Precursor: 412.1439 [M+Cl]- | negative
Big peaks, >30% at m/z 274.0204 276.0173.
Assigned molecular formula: C22H23N3O3
SMILES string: C(CC(=O)Nc1ccccc1N1CCCC1=O)Cc1ccc2c(c1)CC(=O)N2
Instrument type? Orbitrap ID-X
CE: NCE 20
